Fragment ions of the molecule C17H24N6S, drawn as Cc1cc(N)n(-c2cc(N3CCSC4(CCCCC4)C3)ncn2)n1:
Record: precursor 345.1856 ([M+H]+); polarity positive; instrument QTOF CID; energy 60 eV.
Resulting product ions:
(203.105 1000) "C9H11N6+"; (98.072 292) "C4H8N3+"; (95.048 230) "C4H5N3+"; (122.063 210); (147.068 202); (191.105 190) "C8H11N6+"; (149.081 189); (123.068 187); (95.086 181) "C7H11+"; (93.071 177) "C7H9+"; (135.068 153); (148.076 149); (91.055 130) "C7H7+"; (77.039 122); (175.088 118); (108.056 111) "C5H6N3+"; (221.061 106); (137.082 100); (162.079 95) "C7H8N5+"
